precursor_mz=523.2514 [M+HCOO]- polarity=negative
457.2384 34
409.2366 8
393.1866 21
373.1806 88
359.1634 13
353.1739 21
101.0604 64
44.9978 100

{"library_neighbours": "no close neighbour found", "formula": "C27H36F2O5", "fragments": "457.2384 C27H34FO5-, 101.0604 C5H9O2-, 44.9978 CHO2-", "class": "Pregnane steroids", "groups": "ester, ketone, alcohol, steroid-type tetracycle", "smiles": "C12(F)C(O)CC3(C)C(CC(C)C3C(=O)COC(=O)CCCC)C1CC(F)C1=CC(=O)C=CC12C", "name": "diflucortolone valerate", "instrument": "Orbitrap ID-X", "collision_energy": "NCE 30%"}
